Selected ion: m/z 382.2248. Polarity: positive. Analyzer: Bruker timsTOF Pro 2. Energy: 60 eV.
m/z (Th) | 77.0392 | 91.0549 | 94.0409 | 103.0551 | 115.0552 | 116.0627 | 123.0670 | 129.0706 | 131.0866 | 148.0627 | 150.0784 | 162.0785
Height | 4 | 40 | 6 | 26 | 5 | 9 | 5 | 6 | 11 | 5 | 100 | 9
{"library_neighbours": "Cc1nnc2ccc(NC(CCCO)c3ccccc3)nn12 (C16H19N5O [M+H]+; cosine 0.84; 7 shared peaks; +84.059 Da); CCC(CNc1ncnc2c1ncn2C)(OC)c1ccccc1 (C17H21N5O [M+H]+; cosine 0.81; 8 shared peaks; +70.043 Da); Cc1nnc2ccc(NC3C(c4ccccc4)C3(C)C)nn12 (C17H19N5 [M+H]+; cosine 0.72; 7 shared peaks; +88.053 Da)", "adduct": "[M+H]+", "candidate_formulas": "C21H27N5O2 (+2.8 ppm), C17H32FNO7 (+3.3 ppm), C16H28ClN9 (+5.0 ppm), C16H25F2N9 (-6.8 ppm), C14H32FN7S2 (+8.0 ppm); 36 CHNOPSFCl formulas within 10 ppm", "formula": "C21H27N5O2", "fragments": "150.0784 C6H8N5+, 103.0551 C8H7+, 91.0549 C7H7+", "diagnostic_ions": "77.0392 = phenyl", "rdbe": "11", "smiles": "CN(CC1(c2ccccc2)CC1)c1ncnc2c1ncn2CC(C)(CO)CO"}
